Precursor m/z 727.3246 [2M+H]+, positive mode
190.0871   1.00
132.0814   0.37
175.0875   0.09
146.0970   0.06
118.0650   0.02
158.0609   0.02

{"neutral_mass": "363.1583", "formula": "C21H21N3O3", "fragments": "190.0871 C11H12NO2+; 175.0875 C10H11N2O+; 132.0814 C9H10N+", "groups": "amide; carbamate; benzene ring; indole", "smiles": "Cc1ccc2[nH]c(C(=O)NC(C)c3cccc(N4CCOC4=O)c3)cc2c1", "instrument": "Bruker timsTOF Pro 2", "collision_energy": "60 eV", "ccs": "257.9"}
